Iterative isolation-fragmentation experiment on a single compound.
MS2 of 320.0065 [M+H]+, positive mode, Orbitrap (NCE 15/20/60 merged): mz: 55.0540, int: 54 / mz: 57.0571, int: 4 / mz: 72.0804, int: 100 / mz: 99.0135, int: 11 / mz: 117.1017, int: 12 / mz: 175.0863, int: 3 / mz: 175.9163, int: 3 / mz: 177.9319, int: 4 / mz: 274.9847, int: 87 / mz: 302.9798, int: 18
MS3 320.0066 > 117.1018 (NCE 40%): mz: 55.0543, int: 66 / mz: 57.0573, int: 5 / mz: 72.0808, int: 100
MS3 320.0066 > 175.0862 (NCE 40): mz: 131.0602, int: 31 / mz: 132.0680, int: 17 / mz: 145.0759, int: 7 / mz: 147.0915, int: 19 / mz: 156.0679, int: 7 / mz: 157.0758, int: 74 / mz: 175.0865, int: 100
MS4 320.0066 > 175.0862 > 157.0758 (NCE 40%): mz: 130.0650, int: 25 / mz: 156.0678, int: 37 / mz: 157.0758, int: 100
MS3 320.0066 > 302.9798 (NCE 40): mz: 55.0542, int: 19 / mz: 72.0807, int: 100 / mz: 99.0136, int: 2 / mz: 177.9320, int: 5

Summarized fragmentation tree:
C10H15BrN3O2S+ -(C5H2BrNOS)-> C5H13N2O+
C10H15BrN3O2S+ -(H3N)-> C10H12BrN2O2S+
Elemental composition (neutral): C10H14BrN3O2S. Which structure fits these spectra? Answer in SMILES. C(C)(C)C(NC(=O)Nc1cscc1Br)C(N)=O.
